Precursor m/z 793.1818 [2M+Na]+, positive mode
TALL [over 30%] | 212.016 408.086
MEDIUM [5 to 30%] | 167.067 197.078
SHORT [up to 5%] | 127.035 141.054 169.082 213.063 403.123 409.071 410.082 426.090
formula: C18H18F3NO3S
precursor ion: C36H36F6N2NaO6S2+
fragments: 169.082 C10H11F2+
rdbe: 9
smiles: Cc1ccc(S(=O)(=O)NC2(c3ccc(F)cc3F)CCOCC2)cc1F
instrument: Bruker timsTOF Pro 2
collision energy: 60 eV
ccs: 260.2
